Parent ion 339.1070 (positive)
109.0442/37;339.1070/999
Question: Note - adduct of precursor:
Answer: [M+H]+
Question: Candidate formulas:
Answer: C7H15ClF4N8O (+1.1 ppm), C18H15FN4S (-1.2 ppm), C19H21Cl2F (-2.1 ppm), C11H18F4O7 (+2.5 ppm), C15H22ClF2O2P (-5.0 ppm); 42 CHNOPSFCl formulas within 5 ppm
Question: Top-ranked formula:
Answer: C18H15FN4S
Question: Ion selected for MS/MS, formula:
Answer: C18H16FN4S+
Question: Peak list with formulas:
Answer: 109.0442 C7H6F+
Question: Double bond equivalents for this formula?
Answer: 13
Question: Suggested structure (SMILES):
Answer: Cc1cc(C)cc(-c2nnc3sc(Cc4ccc(F)cc4)nn23)c1
Question: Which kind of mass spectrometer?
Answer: Orbitrap ID-X
Question: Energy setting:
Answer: 20% (normalized)
